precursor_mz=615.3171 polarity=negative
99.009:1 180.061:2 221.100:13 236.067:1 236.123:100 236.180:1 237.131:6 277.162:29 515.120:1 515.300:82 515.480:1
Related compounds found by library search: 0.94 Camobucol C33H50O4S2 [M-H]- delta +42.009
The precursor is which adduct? [M-H]-
Monoisotopic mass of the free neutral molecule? 616.3256
Anyone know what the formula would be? C35H52O5S2
What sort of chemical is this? Benzenoids > Phenol esters
Connectivity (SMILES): CC(C)(Sc1cc(C(C)(C)C)c(O)c(C(C)(C)C)c1)Sc1cc(C(C)(C)C)c(OC(=O)CCC(=O)O)c(C(C)(C)C)c1
Proper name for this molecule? Succinobucol
MS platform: Orbitrap ID-X
CE: stepped or merged NCE 15/20/60
